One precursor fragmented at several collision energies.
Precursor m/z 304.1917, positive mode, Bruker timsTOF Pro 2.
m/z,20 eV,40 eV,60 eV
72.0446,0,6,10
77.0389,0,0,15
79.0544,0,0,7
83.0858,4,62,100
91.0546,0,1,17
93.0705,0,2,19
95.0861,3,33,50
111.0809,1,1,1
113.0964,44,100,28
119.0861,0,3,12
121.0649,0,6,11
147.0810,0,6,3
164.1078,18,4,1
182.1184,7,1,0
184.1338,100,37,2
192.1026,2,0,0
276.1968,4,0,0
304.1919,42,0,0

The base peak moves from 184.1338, C10H18NO2+, at the lowest energy to 83.0858, C6H11+, at the highest.
- Anyone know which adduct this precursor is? [M+H]+
- Annotated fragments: 184.1338 C10H18NO2+; 164.1078 C10H14NO+; 121.0649 C8H9O+; 119.0861 C9H11+; 113.0964 C7H13O+; 95.0861 C7H11+; 93.0705 C7H9+; 91.0546 C7H7+
- Formula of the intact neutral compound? C18H25NO3
- Give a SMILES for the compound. Cc1ccc2c(c1)CN(C(=O)C1OCCC1C(C)C)CCO2
- Annotated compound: 7-methyl-4-[(2R,3R)-3-(propan-2-yl)oxolane-2-carbonyl]-2,3,4,5-tetrahydro-1,4-benzoxazepine
